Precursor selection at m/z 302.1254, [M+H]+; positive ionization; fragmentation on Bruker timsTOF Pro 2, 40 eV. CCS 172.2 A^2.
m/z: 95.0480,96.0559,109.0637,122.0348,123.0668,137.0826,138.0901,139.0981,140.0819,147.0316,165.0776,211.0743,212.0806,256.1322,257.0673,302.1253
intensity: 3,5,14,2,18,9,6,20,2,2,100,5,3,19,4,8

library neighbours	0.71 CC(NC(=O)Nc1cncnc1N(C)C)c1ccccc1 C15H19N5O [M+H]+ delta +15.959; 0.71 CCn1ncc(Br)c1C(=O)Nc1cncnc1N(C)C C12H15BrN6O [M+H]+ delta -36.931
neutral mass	301.1175
candidate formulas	C13H23Cl2F2N (+1.9 ppm), C14H15N5O3 (+2.1 ppm), C14H18ClF2N3 (+7.9 ppm); 33 CHNOPSFCl formulas within 10 ppm
formula	C14H15N5O3
name	N-[4-(dimethylamino)pyrimidin-5-yl]-2-(4-nitrophenyl)acetamide
smiles	N(C)(C)c1ncncc1NC(=O)Cc1ccc([N+](=O)[O-])cc1
